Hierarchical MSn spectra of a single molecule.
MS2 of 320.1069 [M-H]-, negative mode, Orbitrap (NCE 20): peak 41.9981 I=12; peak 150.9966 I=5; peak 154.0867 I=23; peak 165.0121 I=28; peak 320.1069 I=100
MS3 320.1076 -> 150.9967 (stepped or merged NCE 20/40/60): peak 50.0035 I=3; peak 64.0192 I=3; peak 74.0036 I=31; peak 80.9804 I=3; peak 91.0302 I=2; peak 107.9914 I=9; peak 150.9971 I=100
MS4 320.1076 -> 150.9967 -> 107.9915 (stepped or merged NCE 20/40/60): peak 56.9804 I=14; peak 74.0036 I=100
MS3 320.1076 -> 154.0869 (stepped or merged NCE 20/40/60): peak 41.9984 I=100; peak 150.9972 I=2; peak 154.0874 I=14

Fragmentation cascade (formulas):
C15H18N3O3S- -(C9H15NO2)-> C6H3N2OS- -(CHNO)-> C5H2NS-
C15H18N3O3S- -(C7H6N2OS)-> C8H12NO2-
- Molecular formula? C15H19N3O3S
- Compound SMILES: C1(O)(CNC(=O)Cn2cnc3sccc3c2=O)CCCCC1
